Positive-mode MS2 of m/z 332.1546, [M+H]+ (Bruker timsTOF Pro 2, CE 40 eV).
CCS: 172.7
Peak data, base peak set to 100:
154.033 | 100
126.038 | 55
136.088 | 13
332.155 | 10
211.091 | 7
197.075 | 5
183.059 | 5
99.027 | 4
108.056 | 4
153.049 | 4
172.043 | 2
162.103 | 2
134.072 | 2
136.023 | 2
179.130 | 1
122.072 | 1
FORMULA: C16H21N5OS
RDBE: 9
SMILES: CC(C)c1scnc1C(=O)N1CCCN(c2cccnn2)CC1
NAME: 1-[5-(propan-2-yl)-1,3-thiazole-4-carbonyl]-4-(pyridazin-3-yl)-1,4-diazepane
